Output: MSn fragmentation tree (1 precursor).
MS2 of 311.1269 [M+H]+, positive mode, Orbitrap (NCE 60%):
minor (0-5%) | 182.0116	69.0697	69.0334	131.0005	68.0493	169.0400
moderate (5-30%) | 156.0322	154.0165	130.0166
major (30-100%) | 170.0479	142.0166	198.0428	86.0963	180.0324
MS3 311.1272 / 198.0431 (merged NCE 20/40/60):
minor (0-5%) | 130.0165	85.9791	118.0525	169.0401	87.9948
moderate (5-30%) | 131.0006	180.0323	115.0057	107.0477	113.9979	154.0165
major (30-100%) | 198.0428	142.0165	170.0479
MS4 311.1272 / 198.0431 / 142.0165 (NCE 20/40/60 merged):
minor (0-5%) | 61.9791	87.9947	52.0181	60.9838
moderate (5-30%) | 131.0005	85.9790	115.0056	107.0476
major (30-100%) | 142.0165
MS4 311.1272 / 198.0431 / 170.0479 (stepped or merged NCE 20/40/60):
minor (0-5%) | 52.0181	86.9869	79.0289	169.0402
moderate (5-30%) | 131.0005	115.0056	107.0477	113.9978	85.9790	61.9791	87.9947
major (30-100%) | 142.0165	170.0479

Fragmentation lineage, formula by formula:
C14H20ClN4O2+, minus C6H11NO gives C8H9ClN3O+, minus C3H4O gives C5H5ClN3+
C14H20ClN4O2+, minus C6H11NO gives C8H9ClN3O+, minus CO gives C7H9ClN3+
FORMULA	C14H19ClN4O2
NAME	4-(5-chloropyrimidin-2-yl)-2-(piperidine-1-carbonyl)morpholine
SMILES	O=C(C1CN(c2ncc(Cl)cn2)CCO1)N1CCCCC1
